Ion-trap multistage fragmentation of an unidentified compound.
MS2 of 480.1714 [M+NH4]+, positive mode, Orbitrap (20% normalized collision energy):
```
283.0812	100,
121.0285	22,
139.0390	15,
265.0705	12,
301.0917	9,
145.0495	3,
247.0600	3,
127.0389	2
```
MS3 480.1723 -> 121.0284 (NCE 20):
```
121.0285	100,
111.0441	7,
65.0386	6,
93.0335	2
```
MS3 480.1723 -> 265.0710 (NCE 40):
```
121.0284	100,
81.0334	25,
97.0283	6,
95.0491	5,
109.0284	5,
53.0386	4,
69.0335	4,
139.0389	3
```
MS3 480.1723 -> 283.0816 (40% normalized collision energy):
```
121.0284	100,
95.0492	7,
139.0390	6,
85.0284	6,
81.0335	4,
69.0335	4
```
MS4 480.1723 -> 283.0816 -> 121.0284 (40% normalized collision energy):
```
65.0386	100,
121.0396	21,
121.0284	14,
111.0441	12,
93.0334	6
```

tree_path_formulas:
C19H30NO13+ -(C12H25NO11)-> C7H5O2+
C19H30NO13+ -(C6H17NO7)-> C13H13O6+
C19H30NO13+ -(C6H15NO6)-> C13H15O7+ -(C6H10O5)-> C7H5O2+
Elemental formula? C19H26O13
Elucidated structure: C1(COC(=O)c2ccc(O)cc2)OC(OC2(CO)OC(CO)C(O)C2O)C(O)C(O)C1O
Best-documented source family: Bignoniaceae
